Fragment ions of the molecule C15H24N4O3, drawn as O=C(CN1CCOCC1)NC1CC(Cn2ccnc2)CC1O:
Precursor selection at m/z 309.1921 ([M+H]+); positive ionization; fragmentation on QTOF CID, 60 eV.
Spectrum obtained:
masses: [69.045, 70.065, 72.081, 100.076]
heights: [5, 10, 8, 100]
Ion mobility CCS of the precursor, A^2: 179.6
